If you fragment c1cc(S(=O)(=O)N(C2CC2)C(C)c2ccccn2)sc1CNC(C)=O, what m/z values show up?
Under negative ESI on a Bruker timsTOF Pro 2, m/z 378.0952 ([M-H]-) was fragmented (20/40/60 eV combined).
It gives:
[63.963, 127] "O2S-" | [152.015, 152] | [152.018, 533] "C7H6NOS-" | [225.070, 1000] "C10H13N2O2S-" | [225.074, 135] | [225.078, 175] | [307.057, 259] "C14H15N2O2S2-" | [378.094, 120] "C17H20N3O3S2-"
Collision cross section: 180.1
